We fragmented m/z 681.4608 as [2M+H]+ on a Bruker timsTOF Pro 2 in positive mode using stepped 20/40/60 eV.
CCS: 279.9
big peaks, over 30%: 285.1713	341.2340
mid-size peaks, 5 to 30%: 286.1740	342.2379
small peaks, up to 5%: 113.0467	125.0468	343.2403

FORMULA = C20H28N4O
GROUPS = amide; benzene ring; piperidine
SMILES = CC1(C)CCN(C(=O)c2ncn(C(C)(C)C)n2)CC1c1ccccc1
